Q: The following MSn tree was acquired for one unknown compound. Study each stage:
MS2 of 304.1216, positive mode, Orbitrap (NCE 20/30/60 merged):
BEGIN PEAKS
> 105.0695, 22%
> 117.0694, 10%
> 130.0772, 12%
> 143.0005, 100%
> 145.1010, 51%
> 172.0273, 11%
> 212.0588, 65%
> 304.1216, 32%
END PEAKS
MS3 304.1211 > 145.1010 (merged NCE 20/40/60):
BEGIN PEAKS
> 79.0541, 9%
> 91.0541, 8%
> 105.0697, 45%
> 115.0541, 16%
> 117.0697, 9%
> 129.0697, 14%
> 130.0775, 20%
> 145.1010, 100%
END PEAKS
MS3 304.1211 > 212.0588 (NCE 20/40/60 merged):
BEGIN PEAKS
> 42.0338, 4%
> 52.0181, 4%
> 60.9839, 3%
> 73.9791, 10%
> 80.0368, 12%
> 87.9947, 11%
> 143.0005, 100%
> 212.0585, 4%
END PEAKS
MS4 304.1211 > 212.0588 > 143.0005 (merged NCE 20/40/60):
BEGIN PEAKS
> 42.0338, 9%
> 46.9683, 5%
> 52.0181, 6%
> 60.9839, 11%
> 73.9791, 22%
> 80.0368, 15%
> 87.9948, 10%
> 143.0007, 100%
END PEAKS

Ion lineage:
C16H19ClN3O+ -(C5H6ClN3O)-> C11H13+
C16H19ClN3O+ -(C7H8)-> C9H11ClN3O+ -(C4H7N)-> C5H4ClN2O+
- Which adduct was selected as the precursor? [M+H]+
- Determine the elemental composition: C16H18ClN3O
- Any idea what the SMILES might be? Cc1ccccc1C1CCCN1C(=O)c1c(Cl)cnn1C
- Structure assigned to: 4-CHLORO-1-METHYL-5-[2-(2-METHYLPHENYL)PYRROLIDINE-1-CARBONYL]-1H-PYRAZOLE
